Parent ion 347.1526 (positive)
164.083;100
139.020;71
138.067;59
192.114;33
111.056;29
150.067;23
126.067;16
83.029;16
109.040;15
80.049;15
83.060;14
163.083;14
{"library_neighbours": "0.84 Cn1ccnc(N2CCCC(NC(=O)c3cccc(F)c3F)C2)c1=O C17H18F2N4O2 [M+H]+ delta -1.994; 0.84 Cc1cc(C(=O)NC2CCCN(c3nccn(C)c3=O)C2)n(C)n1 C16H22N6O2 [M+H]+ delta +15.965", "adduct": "[M+H]+", "formula": "C17H19FN4O3", "rdbe": "10", "groups": "amide, phenol, benzene ring, piperidine, aryl fluoride", "smiles": "Cn1ccnc(N2CCCC(NC(=O)c3c(O)cccc3F)C2)c1=O", "instrument": "Bruker timsTOF Pro 2", "collision_energy": "60 eV", "ccs": "177.0"}
